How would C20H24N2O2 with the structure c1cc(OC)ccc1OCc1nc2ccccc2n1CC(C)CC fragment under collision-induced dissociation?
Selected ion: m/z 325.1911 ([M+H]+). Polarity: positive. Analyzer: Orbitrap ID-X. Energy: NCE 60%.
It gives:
<peaks>
132.0679=100
146.0836=28
131.0601=26
187.1229=26
145.0757=13
</peaks>
